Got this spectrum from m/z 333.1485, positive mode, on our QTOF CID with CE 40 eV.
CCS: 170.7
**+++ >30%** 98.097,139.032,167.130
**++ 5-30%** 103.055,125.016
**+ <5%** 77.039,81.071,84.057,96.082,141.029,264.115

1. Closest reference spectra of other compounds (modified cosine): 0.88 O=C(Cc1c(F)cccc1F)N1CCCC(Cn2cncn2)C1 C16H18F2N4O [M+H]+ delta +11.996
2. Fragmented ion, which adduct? [M+H]+
3. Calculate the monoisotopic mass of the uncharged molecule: 332.1404
4. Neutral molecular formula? C17H21ClN4O
5. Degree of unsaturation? 9
6. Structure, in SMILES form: O=C(CCc1ccccc1Cl)N1CCCC(Cn2cncn2)C1
7. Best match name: 3-(2-chlorophenyl)-1-{3-[(1H-1,2,4-triazol-1-yl)methyl]piperidin-1-yl}propan-1-one
